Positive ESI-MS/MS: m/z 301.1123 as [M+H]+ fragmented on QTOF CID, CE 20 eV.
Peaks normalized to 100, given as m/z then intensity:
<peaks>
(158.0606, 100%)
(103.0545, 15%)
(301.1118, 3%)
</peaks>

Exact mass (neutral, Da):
300.1045
Formulas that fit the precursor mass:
C10H19F2N2O4P (-0.1 ppm), C15H22ClO2P (+1.4 ppm), C15H16N4OS (+1.8 ppm); 42 CHNOPSFCl formulas within 10 ppm
Predicted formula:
C15H16N4OS
Which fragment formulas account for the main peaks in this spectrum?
158.0606 C10H8NO+
Anyone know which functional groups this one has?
thioether, benzene ring
Compound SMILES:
CCc1nnc(SCc2ncc(-c3ccccc3)o2)n1C
Which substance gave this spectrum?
3-ethyl-4-methyl-5-{[(5-phenyl-1,3-oxazol-2-yl)methyl]sulfanyl}-4H-1,2,4-triazole
